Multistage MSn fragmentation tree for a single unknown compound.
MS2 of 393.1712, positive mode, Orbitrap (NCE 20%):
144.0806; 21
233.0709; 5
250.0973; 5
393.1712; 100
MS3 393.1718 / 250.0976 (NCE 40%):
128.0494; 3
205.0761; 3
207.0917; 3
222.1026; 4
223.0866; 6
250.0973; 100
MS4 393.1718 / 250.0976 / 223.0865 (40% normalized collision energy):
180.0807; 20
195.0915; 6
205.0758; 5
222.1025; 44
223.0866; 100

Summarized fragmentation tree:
C25H21N4O+, minus C10H9N gives C15H12N3O+, minus CHN gives C14H11N2O+
- Which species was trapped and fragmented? [M+H]+
- Write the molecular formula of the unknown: C25H20N4O
- Can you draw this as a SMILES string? c1ccc2c(CCNC(=O)c3cc(-c4cccnc4)nc4ccccc34)c[nH]c2c1
